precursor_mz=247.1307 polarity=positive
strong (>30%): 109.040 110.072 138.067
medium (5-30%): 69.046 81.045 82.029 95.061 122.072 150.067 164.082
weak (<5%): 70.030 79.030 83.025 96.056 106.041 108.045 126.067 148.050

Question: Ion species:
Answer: [M+H]+
Question: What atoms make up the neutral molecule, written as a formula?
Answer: C11H14N6O
Question: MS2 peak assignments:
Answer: 164.082 C8H10N3O+, 150.067 C7H8N3O+, 138.067 C6H8N3O+, 122.072 C6H8N3+, 110.072 C5H8N3+, 109.040 C5H5N2O+, 81.045 C4H5N2+, 69.046 C3H5N2+
Question: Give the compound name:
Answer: 4-methoxy-2-[3-(5-methyl-1H-1,2,4-triazol-3-yl)azetidin-1-yl]pyrimidine
Question: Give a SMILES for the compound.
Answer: n1c(OC)ccnc1N1CC(c2n[nH]c(C)n2)C1
Question: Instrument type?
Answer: Bruker timsTOF Pro 2
Question: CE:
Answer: 40 eV
Question: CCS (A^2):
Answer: 157.8
